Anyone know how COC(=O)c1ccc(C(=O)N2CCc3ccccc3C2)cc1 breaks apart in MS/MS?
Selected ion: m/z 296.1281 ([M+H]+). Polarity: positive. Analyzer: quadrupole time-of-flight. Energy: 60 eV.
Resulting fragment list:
STRONG (30-100%)	75.0231 [C6H3+], 77.0389 [C6H5+], 103.0181 [C7H3O+], 115.0551 [C9H7+], 119.0131 [C7H3O2+], 120.0209 [C7H4O2+], 135.0445 [C8H7O2+], 163.0428
MEDIUM (5-30%)	74.0158 [C6H2+], 79.0545 [C6H7+], 91.0546 [C7H7+], 92.0259 [C6H4O+], 116.0499 [C8H6N+], 142.0660 [C10H8N+]
WEAK (0-5%)	91.0182 [C6H3O+], 105.0702 [C8H9+], 107.0494 [C7H7O+], 117.0703 [C9H9+], 132.0456 [C8H6NO+], 162.0559 [C9H8NO2+]
